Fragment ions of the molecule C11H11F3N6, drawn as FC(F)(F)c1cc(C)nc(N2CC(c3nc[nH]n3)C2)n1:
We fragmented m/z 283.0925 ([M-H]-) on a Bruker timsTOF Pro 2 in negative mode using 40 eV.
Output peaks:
[94.0403, 1000] [C4H4N3-] [176.0438, 335] [C6H5F3N3-]
[175.0480, 216] [C7H6F3N2-] [106.0401, 139] [C5H4N3-]
[200.0435, 114] [C8H5F3N3-] [188.0452, 96] [C7H5F3N3-]
[202.0588, 84] [C8H7F3N3-] [82.0399, 61] [C3H4N3-]
Collision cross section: 189.7
